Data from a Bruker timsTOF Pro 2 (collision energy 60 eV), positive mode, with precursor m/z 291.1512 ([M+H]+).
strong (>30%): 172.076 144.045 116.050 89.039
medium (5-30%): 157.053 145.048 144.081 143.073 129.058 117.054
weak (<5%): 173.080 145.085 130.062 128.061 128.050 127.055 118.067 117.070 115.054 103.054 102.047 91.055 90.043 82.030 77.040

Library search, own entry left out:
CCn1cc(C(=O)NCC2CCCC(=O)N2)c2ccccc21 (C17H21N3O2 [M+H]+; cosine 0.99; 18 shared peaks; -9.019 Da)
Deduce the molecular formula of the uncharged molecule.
C16H19FN2O2
Can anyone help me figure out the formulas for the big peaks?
144.045 C9H6NO+, 143.073 C10H9N+, 129.058 C9H7N+, 116.050 C5H7FNO+, 89.039 C4H6FO+
Which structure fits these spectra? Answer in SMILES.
C1C(F)CC(CO)N1C(=O)c1cn(CC)c2ccccc12
